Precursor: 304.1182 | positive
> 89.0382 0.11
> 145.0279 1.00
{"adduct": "[M+H]+", "neutral_mass": "303.1107", "formula": "C16H17NO5", "fragments": "145.0279 C9H5O2+, 89.0382 C7H5+", "smiles": "COC(=O)C1CC(OC)CN1C(=O)c1cc2ccccc2o1", "instrument": "Orbitrap ID-X", "collision_energy": "NCE 60%"}
